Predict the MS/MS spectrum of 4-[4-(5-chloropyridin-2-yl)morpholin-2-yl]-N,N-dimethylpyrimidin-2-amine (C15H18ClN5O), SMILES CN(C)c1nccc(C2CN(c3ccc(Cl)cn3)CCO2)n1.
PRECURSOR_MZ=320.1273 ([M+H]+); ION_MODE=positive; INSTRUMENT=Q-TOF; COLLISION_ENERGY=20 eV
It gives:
155.0377:100[C7H8ClN2+] 166.0979:11[C8H12N3O+] 183.0325:3[C8H8ClN2O+] 233.0483:7 320.1281:25[C15H19ClN5O+]
CCS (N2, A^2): 178.5
